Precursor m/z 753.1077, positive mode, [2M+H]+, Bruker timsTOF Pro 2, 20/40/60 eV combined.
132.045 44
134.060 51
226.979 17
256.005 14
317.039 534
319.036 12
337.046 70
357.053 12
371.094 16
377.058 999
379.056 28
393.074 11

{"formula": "C15H12F4N2O3S", "smiles": "NC(=O)c1ccc(CNS(=O)(=O)c2ccc(F)c(C(F)(F)F)c2)cc1"}
